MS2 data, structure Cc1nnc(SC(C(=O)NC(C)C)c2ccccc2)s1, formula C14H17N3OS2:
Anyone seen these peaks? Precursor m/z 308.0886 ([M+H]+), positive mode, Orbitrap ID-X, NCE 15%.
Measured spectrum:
58.0651	7	C3H8N+
145.0761	3
148.1121	93	C10H14N+
176.1072	26	C11H14NO+
208.0794	2	C11H14NOS+
221.0204	8	C10H9N2S2+
249.0153	100	C11H9N2OS2+
308.0890	23	C14H18N3OS2+
